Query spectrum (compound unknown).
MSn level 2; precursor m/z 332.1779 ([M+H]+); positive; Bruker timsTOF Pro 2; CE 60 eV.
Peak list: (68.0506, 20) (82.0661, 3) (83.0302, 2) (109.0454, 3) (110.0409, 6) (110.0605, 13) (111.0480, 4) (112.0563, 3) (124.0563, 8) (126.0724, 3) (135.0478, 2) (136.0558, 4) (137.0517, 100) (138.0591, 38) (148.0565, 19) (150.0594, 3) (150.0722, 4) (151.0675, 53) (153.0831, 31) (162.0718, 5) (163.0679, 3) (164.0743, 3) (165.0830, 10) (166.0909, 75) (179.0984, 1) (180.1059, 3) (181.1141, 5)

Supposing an [M+H]+ ion, M works out to 332.1779 - 1.0073 = 331.1706 Da.
Taking C18H22FN3O2 from the 36 candidates at 10 ppm (+3.1 ppm error, RDBE 9).
Identify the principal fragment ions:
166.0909 C9H11FN2+, loss of C9H12NO2
165.0830 C9H10FN2+, loss of C9H13NO2
153.0831 C8H10FN2+, loss of C10H13NO2
151.0675 C8H8FN2+, loss of C10H15NO2
148.0565 C9H7FN+, loss of C9H16N2O2
138.0591 C7H7FN2+, loss of C11H16NO2
137.0517 C7H6FN2+, loss of C11H17NO2
110.0605 C6H8NO+, loss of C12H15FN2O
68.0506 C4H6N+, loss of C14H17FN2O2
Hence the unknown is Cc1noc(C)c1CCC(=O)N1CCCN(C)c2ccc(F)cc21, corresponding to C18H22FN3O2.
